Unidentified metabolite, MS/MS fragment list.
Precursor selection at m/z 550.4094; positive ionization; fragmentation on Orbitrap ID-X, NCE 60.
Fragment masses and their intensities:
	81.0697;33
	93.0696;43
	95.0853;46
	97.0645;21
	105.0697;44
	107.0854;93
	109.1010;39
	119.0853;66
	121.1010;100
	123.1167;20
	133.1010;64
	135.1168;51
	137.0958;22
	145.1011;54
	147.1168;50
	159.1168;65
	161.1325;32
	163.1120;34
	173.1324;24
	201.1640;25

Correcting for [M+NH4]+, the parent compound comes out at 550.4094 - 18.0338 = 532.3756 Da.
Of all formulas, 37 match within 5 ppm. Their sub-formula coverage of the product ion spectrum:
C32H52O6 -1.5 ppm, 100%
C33H56OS2 -3.2 ppm, 100%
C36H52OS +3.2 ppm, 100%
C28H48N6O4 +3.5 ppm, 100%
Equal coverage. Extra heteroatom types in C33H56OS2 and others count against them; C32H52O6 stands (-1.5 ppm, RDBE 7).
Key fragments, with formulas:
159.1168 C12H15+, loss of C20H41NO6
133.1010 C10H13+, loss of C22H43NO6
121.1010 C9H13+, loss of C23H43NO6
119.0853 C9H11+, loss of C23H45NO6
107.0854 C8H11+, loss of C24H45NO6
Output: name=alisol A 24-acetate; formula=C32H52O6; smiles=CC(=O)OC(C(O)CC(C)C1=C2CC(O)C3C4(C)CCC(=O)C(C)(C)C4CCC3(C)C2(C)CC1)C(C)(C)O
Assigned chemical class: Triterpenoids
